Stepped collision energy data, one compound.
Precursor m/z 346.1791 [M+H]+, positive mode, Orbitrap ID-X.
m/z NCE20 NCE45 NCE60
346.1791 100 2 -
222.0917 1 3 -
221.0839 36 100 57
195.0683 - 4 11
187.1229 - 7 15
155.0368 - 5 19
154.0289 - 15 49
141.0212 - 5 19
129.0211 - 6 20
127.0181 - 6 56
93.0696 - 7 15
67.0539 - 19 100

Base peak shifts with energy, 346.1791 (C18H25ClN5+) first, then 67.0539 (C5H7+) at the top of the ramp.
Question: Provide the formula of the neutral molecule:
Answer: C18H24ClN5
Question: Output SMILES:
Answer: CC(C)(C)c1cn(C2CC3CCC(C2)N3c2ccncc2Cl)nn1
